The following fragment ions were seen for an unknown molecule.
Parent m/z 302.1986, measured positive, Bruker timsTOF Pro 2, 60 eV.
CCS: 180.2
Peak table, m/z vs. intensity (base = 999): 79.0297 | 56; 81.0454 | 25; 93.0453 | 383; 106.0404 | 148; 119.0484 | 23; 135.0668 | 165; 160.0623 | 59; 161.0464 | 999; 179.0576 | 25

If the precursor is [M+H]+, then M = 302.1986 - 1.0073 = 301.1913 Da.
There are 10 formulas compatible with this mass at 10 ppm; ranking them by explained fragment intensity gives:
C16H23N5O +3.5 ppm, 99%
C14H28N3O2P -2.0 ppm, 90%
C13H24FN5O2 -0.3 ppm, 78%
best_formula=C16H23N5O ppm_error=+3.5 rdbe=8
Diagnostic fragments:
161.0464 C7H5N4O+, loss of C9H19N
160.0623 C7H6N5+, loss of C9H18O
135.0668 C6H7N4+, loss of C10H17NO
It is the C16H23N5O compound drawn as c12nccc(C)n1nc(C(=O)NCC1CCCCCCC1)n2.
